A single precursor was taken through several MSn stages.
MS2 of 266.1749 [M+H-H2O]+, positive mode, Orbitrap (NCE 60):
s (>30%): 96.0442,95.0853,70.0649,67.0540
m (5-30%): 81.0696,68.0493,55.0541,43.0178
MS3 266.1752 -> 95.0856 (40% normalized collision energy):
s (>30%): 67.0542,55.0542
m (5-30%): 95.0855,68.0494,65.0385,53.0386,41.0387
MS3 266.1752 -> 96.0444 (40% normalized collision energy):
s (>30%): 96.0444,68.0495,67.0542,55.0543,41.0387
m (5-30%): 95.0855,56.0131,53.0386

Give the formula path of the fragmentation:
C15H24NO3+ -(C8H13NO3)-> C7H11+
C15H24NO3+ -(C10H18O2)-> C5H6NO+
{"formula": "C15H25NO4", "smiles": "OC(CCCCC(=O)C(C)C(=O)N1C=CCC1)C(C)O"}
